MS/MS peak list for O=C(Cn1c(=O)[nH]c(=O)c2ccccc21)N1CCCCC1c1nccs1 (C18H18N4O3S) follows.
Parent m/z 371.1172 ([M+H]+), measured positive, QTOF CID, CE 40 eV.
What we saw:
132.045 100
175.051 56 C9H7N2O2+
84.081 26 C5H10N+
86.006 9 C3H4NS+
203.048 7
152.054 5 C8H10NS+
169.080 2 C8H13N2S+
CCS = 182.8
